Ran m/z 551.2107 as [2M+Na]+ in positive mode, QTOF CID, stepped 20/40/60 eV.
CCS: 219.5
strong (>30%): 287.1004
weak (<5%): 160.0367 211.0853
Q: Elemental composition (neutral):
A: C13H16N2O4
Q: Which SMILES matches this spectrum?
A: COC1(C(=O)O)CCN(C(=O)c2cccc(C)n2)C1
